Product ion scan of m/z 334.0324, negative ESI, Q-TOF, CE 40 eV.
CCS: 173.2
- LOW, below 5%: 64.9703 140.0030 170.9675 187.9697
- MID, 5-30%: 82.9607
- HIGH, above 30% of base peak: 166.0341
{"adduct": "[M-H]-", "neutral_mass": "335.0394", "candidate_formulas": "C14H13N3O3S2 (-0.5 ppm), C13H15ClFNO4S (+0.7 ppm), C12H10FN7S2 (-7.9 ppm); 96 CHNOPSFCl formulas within 10 ppm", "formula": "C13H15ClFNO4S", "fragments": "166.0341 C5H9FNO2S-", "groups": "carboxylic acid, sulfonamide, benzene ring, piperidine, aryl chloride", "smiles": "Cc1c(Cl)cc(S(=O)(=O)N2CCCC(F)C2)cc1C(=O)O", "name": "3-chloro-5-[(3-fluoropiperidin-1-yl)sulfonyl]-2-methylbenzoic acid"}
